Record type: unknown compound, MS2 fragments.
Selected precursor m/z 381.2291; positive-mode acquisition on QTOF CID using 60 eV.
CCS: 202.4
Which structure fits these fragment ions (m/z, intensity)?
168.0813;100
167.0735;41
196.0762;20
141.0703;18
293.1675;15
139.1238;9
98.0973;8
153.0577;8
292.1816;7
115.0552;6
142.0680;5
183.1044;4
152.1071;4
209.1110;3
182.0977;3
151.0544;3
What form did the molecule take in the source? [M+H]+
Exact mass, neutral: 380.2212
Annotated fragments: 293.1675 C19H21N2O+, 196.0762 C13H10NO+, 168.0813 C12H10N+, 167.0735 C12H9N+, 139.1238 C8H15N2+
What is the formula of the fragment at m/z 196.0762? C13H10NO+
Loss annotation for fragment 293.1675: C3H8N2O
Anyone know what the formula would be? C22H28N4O2
Ring/double-bond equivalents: 11
Please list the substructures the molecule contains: amide, primary amine, benzene ring, pyridine, piperidine
In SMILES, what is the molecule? Cc1ccc(-c2cncc(C(=O)N3CCCCC3CNC(=O)CCN)c2)cc1
Annotated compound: 3-amino-N-({1-[5-(4-methylphenyl)pyridine-3-carbonyl]piperidin-2-yl}methyl)propanamide
